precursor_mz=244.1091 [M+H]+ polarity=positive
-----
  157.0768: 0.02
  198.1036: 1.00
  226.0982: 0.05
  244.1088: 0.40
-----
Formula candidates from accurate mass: C7H19Cl2N5 (+0.3 ppm), C8H16F3N3S (+0.5 ppm), C13H13N3O2 (+4.3 ppm); 15 CHNOPSFCl formulas within 10 ppm
Formula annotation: C13H13N3O2
Equivalents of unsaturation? 9
Canonical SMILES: CN(Cc1ccccn1)c1cccc(C(=O)O)n1
Which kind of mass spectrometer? Bruker timsTOF Pro 2
CE: 20 eV
